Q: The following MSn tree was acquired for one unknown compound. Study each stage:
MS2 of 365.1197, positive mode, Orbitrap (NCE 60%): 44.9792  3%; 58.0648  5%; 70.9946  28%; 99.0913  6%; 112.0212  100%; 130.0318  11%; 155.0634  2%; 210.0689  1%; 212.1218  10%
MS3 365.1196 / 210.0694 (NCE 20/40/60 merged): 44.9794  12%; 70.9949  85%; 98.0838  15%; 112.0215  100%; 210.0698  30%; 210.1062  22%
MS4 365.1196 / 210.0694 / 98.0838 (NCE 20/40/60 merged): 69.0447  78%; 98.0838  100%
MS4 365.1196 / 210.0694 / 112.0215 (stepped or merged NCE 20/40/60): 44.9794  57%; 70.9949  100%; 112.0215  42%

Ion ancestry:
C17H22ClN4OS+, minus C8H10ClN gives C9H12N3OS+, minus C4H2NOS gives C5H10N2+
C17H22ClN4OS+, minus C8H10ClN gives C9H12N3OS+, minus C4H6N2O gives C5H6NS+
1. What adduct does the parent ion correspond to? [M+H]+
2. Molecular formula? C17H21ClN4OS
3. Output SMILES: Cc1nc(CN2CCCN(C(=O)Nc3cccc(Cl)c3)CC2)cs1
